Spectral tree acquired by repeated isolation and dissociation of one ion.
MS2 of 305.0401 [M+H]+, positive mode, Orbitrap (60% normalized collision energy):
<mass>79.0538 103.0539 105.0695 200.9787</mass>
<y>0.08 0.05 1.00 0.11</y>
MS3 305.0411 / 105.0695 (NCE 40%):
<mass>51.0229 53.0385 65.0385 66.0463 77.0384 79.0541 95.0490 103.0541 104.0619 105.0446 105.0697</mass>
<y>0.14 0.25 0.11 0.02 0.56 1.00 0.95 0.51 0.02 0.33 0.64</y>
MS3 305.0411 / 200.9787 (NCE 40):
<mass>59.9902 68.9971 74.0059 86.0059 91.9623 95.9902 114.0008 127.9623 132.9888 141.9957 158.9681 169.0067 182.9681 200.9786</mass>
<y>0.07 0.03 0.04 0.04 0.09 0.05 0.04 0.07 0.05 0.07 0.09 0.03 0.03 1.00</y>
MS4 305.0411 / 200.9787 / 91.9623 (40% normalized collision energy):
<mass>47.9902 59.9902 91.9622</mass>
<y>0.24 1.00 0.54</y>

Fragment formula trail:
C14H13N2O2S2+, minus C6H4N2O2S2 gives C8H9+
C14H13N2O2S2+, minus C8H8 gives C6H5N2O2S2+
{"formula": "C14H12N2O2S2", "smiles": "Cc1ccc(CSc2nc3[nH]c(O)cc(=O)c3s2)cc1"}
